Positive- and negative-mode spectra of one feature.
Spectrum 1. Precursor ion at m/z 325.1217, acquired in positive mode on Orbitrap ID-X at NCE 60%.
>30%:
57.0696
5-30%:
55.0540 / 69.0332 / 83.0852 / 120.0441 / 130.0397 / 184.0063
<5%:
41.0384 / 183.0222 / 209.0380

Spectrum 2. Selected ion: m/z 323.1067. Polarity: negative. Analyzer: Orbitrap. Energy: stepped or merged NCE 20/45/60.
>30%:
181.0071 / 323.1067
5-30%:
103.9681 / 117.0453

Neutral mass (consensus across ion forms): 324.1144 from 325.1217 as [M+H]+, 324.1140 from 323.1067 as [M-H]-
Formula	C15H20N2O4S
Fragments	from the [M-H]- precursor, 181.0071 C7H5N2O2S-
Smiles	CC(C)(C)CC(CC(=O)O)NS(=O)(=O)c1ccccc1C#N
